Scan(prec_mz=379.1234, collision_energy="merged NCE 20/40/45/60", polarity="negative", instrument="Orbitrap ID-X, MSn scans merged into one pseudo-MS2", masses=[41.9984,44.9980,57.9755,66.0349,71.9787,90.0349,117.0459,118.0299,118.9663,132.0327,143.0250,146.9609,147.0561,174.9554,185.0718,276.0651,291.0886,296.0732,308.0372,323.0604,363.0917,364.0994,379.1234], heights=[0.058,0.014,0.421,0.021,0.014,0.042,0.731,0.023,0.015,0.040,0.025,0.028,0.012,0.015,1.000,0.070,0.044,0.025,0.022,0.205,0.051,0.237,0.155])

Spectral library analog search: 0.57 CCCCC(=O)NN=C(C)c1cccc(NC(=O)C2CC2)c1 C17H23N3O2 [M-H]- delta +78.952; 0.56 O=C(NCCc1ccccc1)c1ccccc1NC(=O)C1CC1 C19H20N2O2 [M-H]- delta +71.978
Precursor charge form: [M-H]-
Formula: C20H20N4O2S
What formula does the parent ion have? C20H19N4O2S-
What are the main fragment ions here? 364.0994 C19H16N4O2S-, 323.0604 C16H11N4O2S-, 41.9984 CNO-
Neutral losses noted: CH3 (a methyl radical) to 364.0994
What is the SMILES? COc1ccc(N(C)c2nnc(-c3ccc(NC(=O)C4CC4)cc3)s2)cc1
